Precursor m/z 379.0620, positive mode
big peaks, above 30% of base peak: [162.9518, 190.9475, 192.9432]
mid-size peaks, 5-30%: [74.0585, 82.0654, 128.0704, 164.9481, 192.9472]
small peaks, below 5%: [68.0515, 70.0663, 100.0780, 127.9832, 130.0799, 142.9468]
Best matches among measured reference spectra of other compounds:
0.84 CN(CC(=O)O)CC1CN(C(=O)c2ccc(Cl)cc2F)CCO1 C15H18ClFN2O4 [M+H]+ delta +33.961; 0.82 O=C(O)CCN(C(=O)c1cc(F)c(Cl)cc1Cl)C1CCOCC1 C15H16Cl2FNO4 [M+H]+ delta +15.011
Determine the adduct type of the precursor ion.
[M+H]+
Candidate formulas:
C12H19ClF3N2O2PS (+0.5 ppm), C15H17Cl2FN2O4 (-0.6 ppm), C13H18N2O7S2 (-2.2 ppm), C17H10F4N4S (-4.0 ppm), C12H23ClO7S2 (-7.0 ppm); 187 CHNOPSFCl formulas within 10 ppm
Molecular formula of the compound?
C15H17Cl2FN2O4
DBE:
7
Molecular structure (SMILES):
CN(CC(=O)O)CC1CN(C(=O)c2cc(F)c(Cl)cc2Cl)CCO1
Which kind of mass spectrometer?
Bruker timsTOF Pro 2
Collision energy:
60 eV
Collision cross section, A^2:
180.6
